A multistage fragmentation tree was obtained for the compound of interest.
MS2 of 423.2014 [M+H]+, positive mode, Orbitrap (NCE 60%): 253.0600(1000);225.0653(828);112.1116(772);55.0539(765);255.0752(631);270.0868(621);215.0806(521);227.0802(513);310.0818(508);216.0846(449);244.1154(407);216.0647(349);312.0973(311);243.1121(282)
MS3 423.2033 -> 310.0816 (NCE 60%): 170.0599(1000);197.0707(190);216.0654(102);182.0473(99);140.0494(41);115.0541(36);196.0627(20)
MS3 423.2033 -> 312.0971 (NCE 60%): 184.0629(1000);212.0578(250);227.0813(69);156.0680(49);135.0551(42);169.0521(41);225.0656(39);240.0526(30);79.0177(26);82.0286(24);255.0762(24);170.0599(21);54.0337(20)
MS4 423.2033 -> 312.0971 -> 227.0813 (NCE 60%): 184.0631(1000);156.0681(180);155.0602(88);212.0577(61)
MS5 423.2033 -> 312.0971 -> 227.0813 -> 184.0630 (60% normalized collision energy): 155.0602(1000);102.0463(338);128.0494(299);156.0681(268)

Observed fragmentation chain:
C23H27N4O4+ -(C7H15N)-> C16H12N3O4+
C23H27N4O4+ -(C7H13N)-> C16H14N3O4+
- Give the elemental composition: C23H26N4O4
- Resolved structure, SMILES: COc1ccc(-n2c(=O)n(C)c(=O)c3cc(C(=O)NC4CCCCCC4)cnc32)cc1
- Best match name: N-CYCLOHEPTYL-1-(4-METHOXYPHENYL)-3-METHYL-2,4-DIOXO-1H,2H,3H,4H-PYRIDO[2,3-D]PYRIMIDINE-6-CARBOXAMIDE
